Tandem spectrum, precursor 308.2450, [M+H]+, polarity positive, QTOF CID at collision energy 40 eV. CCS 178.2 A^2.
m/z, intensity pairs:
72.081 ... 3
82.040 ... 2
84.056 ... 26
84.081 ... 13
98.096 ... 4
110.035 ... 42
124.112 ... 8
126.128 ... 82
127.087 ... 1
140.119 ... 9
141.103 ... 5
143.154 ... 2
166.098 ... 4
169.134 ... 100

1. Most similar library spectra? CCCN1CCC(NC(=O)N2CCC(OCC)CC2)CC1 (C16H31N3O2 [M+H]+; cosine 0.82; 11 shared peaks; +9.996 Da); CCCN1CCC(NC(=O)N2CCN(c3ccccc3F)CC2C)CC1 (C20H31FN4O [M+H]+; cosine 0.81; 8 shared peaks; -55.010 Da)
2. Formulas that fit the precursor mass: C16H29N5O (+1.7 ppm), C15H34ClN3O (-4.3 ppm), C15H33NO5 (+6.0 ppm); 6 CHNOPSFCl formulas within 10 ppm
3. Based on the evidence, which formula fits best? C16H29N5O
4. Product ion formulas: 169.134 C9H17N2O+, 126.128 C8H16N+, 110.035 C4H4N3O+, 84.081 C5H10N+, 84.056 C3H6N3+
5. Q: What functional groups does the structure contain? tertiary amine, urea, piperidine, pyrazole
6. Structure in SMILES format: CCC(C)n1nccc1NC(=O)NC1CCN(CCC)CC1
7. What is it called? 3-[1-(butan-2-yl)-1H-pyrazol-5-yl]-1-(1-propylpiperidin-4-yl)urea
